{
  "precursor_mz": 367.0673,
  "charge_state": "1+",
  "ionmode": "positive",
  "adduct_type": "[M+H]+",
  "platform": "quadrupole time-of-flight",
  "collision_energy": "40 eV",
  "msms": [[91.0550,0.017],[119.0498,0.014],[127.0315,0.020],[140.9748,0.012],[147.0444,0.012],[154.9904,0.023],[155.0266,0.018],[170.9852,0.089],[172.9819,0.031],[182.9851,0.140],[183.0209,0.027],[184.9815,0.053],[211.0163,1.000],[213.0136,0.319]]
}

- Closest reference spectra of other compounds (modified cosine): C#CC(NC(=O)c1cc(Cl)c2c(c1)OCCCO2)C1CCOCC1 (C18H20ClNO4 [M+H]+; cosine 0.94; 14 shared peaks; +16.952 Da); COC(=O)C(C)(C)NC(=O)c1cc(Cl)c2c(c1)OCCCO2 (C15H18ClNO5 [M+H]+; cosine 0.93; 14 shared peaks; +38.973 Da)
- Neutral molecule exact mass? 366.0594
- Formula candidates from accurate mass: C14H20Cl2F4S (+0.4 ppm), C14H14ClF3N2O4 (+1.7 ppm), C15H10ClF3N6 (-2.0 ppm), C16H21Cl2FO2S (-6.3 ppm), C12H13ClF6N2O2 (+8.3 ppm); 161 CHNOPSFCl formulas within 10 ppm
- Which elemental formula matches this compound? C14H14ClF3N2O4
- List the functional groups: amide; benzene ring; trifluoromethyl; aryl chloride
- Connectivity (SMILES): O=C(CNC(=O)c1cc(Cl)c2c(c1)OCCCO2)NCC(F)(F)F
